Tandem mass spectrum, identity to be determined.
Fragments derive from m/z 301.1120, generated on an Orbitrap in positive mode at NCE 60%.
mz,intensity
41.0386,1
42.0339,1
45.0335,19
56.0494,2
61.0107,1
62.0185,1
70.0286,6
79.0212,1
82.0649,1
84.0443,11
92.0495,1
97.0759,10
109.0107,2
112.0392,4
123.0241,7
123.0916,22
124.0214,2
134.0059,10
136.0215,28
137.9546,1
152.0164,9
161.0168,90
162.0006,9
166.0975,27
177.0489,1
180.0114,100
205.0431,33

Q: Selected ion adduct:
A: [M+H]+
Q: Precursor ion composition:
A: C15H17N4OS+
Q: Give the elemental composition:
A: C15H16N4OS
Q: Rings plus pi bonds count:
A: 10
Q: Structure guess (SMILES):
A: Cc1cc(C)n(CCNC(=O)c2nc3ccccc3s2)n1
